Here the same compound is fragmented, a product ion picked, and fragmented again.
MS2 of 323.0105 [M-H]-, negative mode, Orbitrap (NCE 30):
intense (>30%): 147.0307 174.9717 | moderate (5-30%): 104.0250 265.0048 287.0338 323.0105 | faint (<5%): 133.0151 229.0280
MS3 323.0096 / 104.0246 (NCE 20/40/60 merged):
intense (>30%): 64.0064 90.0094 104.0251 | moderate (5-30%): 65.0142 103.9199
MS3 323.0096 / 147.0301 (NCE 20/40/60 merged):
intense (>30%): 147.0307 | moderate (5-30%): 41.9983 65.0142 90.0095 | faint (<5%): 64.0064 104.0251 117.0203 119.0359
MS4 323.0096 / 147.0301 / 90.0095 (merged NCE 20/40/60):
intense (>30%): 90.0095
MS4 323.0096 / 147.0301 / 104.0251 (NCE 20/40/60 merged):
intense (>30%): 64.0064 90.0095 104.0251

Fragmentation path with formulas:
C13H9Cl2N4O2-, minus C8H7Cl2NO2 gives C5H2N3-
C13H9Cl2N4O2-, minus C7H6Cl2O gives C6H3N4O-, minus C2H3NO gives C4N3-
C13H9Cl2N4O2-, minus C7H6Cl2O gives C6H3N4O-, minus CHNO gives C5H2N3-
Question: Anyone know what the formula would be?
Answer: C13H10Cl2N4O2
Question: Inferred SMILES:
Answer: Cc1cc(Cl)cc(Cl)c1OCC(=O)Nc1[nH]ncc1C#N
Question: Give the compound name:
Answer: N-(4-cyano-1H-pyrazol-5-yl)-2-(2,4-dichloro-6-methylphenoxy)acetamide
